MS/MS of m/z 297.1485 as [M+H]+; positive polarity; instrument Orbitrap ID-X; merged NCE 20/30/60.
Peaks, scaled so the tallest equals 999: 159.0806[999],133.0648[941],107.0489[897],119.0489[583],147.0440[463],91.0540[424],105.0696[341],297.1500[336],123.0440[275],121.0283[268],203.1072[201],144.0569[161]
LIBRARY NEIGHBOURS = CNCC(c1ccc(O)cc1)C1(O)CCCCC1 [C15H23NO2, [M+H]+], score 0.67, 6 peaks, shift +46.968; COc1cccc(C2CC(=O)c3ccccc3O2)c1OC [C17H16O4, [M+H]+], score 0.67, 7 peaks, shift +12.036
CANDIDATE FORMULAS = C19H20O3 (-0.1 ppm), C12H26ClN2O2P (-2.8 ppm), C16H21FO4 (-3.9 ppm); 15 CHNOPSFCl formulas within 5 ppm
FORMULA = C19H20O3
FRAGMENTS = 203.1072 C13H15O2+; 159.0806 C11H11O+; 147.0440 C9H7O2+; 133.0648 C9H9O+; 119.0489 C8H7O+; 107.0489 C7H7O+; 105.0696 C8H9+; 91.0540 C7H7+
GROUPS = ketone, phenol, benzene ring
SMILES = O=C(C=Cc1ccc(O)cc1)CCCCc1ccc(O)cc1
NAME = 1,7-Bis(4-hydroxyphenyl)hept-1-en-3-one
